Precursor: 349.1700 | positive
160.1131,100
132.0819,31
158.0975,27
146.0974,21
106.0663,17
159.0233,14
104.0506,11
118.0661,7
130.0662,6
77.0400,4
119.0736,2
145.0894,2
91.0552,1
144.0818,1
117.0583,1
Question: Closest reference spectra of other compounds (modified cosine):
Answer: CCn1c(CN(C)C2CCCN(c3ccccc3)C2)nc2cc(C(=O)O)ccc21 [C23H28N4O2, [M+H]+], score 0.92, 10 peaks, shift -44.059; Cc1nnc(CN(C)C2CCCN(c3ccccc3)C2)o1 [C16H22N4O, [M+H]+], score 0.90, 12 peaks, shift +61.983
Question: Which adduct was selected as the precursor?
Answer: [M+H]+
Question: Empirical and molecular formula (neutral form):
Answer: C17H24N4O2S
Question: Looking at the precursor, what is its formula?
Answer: C17H25N4O2S+
Question: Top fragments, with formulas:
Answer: 160.1131 C11H14N+; 158.0975 C11H12N+; 146.0974 C10H12N+; 132.0819 C9H10N+; 130.0662 C9H8N+; 118.0661 C8H8N+; 106.0663 C7H8N+; 104.0506 C7H6N+
Question: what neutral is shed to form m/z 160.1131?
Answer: C6H11N3O2S
Question: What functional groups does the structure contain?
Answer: aniline nitrogen, sulfonamide, benzene ring, piperidine, pyrazole
Question: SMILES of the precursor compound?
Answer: CCn1cc(S(=O)(=O)N(C)C2CCCN(c3ccccc3)C2)cn1
Question: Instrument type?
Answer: Bruker timsTOF Pro 2
Question: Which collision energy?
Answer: 40 eV
Question: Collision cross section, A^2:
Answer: 188.3
